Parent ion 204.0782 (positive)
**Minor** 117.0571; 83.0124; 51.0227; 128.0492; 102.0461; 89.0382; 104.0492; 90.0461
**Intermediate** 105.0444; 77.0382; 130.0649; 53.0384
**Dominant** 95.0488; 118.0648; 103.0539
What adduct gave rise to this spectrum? [M]+. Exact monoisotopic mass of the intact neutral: 204.0786. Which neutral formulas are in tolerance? C12H12O3 (+0.5 ppm), C10H14F2S (+1.6 ppm), C5H12N6OS (-2.8 ppm), C7H13ClN4O (+4.7 ppm). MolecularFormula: C12H12O3. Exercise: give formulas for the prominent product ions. 103.0539 C8H7+, 77.0382 C6H5+. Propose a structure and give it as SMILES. Cc1cc2occ(CC(=O)O)c2cc1C. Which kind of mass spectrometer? Orbitrap ID-X. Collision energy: NCE 60%.
